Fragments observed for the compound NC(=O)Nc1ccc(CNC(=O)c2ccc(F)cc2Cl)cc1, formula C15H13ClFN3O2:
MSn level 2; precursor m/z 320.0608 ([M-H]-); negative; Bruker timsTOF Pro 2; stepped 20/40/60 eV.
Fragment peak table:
320.0611 999 C15H12ClFN3O2-
171.9973 756 C7H4ClFNO-
135.0565 297 C7H7N2O-
128.9922 214 C6H3ClF-
190.0635 163 C9H8N3O2-
147.0564 138 C8H7N2O-
162.0674 134 C8H8N3O-
241.0801 50 C14H10FN2O-
Ion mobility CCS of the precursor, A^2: 192.6
